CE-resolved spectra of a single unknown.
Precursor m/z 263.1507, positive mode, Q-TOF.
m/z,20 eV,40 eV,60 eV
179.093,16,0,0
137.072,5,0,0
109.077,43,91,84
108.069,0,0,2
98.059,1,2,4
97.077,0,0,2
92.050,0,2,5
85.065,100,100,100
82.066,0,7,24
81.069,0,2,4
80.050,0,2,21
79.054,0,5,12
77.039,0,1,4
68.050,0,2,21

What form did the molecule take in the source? [M+H]+. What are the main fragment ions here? 179.093 C8H11N4O+, 109.077 C6H9N2+, 85.065 C5H9O+, 80.050 C5H6N+. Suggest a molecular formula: C13H18N4O2. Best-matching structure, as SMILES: COC1(c2noc(Cn3nc(C)cc3C)n2)CCC1.
